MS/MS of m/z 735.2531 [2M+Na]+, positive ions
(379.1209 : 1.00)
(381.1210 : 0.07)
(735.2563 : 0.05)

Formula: C18H20N4O2S
Instrument: Bruker timsTOF Pro 2
Collision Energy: 20 eV
Ccs: 274.8
